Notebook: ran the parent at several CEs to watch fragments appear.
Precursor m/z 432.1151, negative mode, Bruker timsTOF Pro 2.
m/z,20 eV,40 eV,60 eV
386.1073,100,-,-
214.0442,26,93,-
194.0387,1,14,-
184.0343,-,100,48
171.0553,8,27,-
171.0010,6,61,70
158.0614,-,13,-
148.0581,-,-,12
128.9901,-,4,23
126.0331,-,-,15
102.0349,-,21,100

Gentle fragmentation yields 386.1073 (C20H18ClFN3O2-) as the main ion, while stronger fragmentation makes 102.0349 (C7H4N-) the main ion.
1. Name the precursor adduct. [M+HCOO]-
2. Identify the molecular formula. C20H19ClFN3O2
3. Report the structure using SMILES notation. c1c(C#N)cccc1C(C)NC(=O)N1CCOC(c2ccc(F)c(Cl)c2)C1
